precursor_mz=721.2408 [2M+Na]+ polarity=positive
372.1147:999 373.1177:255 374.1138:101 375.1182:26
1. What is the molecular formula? C20H19N3OS
2. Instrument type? Bruker timsTOF Pro 2
3. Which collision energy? 20 eV
4. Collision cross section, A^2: 266.2
